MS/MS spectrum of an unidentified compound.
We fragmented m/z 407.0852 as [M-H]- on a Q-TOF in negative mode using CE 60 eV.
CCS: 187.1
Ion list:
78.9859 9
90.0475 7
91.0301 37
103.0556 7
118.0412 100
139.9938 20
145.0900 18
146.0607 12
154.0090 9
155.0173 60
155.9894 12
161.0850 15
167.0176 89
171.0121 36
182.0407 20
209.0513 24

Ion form [M-H]-; neutral M computed as 407.0852 + 1.0073 = 408.0925.
formula_candidates=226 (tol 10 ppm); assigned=C17H20N4O4S2; error=-0.3 ppm; rdbe=10
Explaining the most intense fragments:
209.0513 C8H9N4OS-, loss of C9H10O3S
155.0173 C7H7O2S-, loss of C10H12N4O2S
118.0412 C6H4N3-, loss of C11H15NO4S2
78.9859 CH3O2S-, loss of C16H16N4O2S
Suggested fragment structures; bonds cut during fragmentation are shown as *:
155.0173 *c1ccc(S(C)(=O)=O)cc1
118.0412 *c1nnc2ccccn12
78.9859 *S(C)(=O)=O
All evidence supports C17H20N4O4S2 with the connectivity CCCC(NS(=O)(=O)c1ccc(S(C)(=O)=O)cc1)c1nnc2ccccn12.
